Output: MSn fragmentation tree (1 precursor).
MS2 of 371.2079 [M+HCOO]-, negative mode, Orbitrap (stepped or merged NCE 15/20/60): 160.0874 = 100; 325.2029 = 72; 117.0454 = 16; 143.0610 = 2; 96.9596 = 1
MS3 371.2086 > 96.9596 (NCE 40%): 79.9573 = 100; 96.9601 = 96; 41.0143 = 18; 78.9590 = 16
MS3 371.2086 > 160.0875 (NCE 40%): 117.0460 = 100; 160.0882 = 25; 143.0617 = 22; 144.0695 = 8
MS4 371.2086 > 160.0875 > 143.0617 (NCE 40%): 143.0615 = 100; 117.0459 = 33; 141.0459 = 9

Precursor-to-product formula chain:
C20H27N4O3- -(C11H17NO3)-> C9H10N3- -(H3N)-> C9H7N2-
FORMULA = C19H26N4O
SMILES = C1(NC(=O)NC(C)c2nc3ccccc3[nH]2)CCC2CCCC2C1
